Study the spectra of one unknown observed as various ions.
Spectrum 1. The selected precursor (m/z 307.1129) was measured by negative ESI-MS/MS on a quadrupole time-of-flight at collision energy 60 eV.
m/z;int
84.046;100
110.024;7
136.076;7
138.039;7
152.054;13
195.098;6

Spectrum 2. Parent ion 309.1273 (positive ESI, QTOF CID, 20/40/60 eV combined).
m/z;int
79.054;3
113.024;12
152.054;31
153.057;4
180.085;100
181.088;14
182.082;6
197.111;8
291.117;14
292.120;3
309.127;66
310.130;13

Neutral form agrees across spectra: 308.1202 from 307.1129 as [M-H]-, 308.1200 from 309.1273 as [M+H]+.
formula: C15H20N2O3S
fragments: from the [M+H]+ precursor, 291.117 C15H19N2O2S+; 197.111 C10H17N2S+; 180.085 C10H14NS+; 152.054 C8H10NS+; 113.024 C5H5O3+
smiles: O=C(O)C1CC1C(=O)NCCCc1nc2c(s1)CCCC2
